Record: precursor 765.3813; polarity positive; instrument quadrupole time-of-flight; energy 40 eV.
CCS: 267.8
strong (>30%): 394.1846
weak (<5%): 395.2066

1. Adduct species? [2M+Na]+
2. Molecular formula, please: C19H25N5O3
3. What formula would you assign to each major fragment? 394.1846 C19H25N5NaO3+
4. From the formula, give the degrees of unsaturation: 10
